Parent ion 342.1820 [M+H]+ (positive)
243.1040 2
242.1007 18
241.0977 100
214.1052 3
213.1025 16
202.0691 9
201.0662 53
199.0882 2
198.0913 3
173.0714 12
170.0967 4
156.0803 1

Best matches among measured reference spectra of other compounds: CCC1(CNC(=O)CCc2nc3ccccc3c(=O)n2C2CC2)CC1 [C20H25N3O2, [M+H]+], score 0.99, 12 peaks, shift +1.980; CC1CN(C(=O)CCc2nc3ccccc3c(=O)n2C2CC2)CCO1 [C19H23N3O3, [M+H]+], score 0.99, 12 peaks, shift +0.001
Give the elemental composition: C19H23N3O3
Calculated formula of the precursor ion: C19H24N3O3+
Give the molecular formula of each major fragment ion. 241.0977 C14H13N2O2+, 213.1025 C13H13N2O+, 201.0662 C11H9N2O2+
List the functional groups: amide, benzene ring, pyrimidine
Proposed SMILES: O=C(CCc1nc2ccccc2c(=O)n1C1CC1)NCC1CCCO1
Instrument: Bruker timsTOF Pro 2
Energy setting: 40 eV
Collision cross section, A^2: 186.8
